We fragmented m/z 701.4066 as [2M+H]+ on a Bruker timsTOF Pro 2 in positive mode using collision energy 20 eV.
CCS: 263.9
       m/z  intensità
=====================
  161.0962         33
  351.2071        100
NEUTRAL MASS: 350.1994
FORMULA: C22H26N2O2
FRAGMENTS: 351.2071 C22H27N2O2+; 161.0962 C11H13O+
SMILES: CC1(C)Cc2cc(CNCc3cccc(N4CCCC4=O)c3)ccc2O1
